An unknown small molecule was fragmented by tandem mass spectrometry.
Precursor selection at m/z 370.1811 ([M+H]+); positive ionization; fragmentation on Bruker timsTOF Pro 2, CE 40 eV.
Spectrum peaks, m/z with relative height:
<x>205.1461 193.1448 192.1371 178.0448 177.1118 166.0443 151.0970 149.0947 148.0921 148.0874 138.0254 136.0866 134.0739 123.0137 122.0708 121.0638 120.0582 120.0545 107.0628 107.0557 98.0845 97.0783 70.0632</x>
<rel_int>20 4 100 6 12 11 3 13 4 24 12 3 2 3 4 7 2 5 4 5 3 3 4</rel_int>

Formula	C18H23N7S
Smiles	CN1CCN(c2ccc(NCc3nc(-c4cnn(C)c4)cs3)nc2)CC1
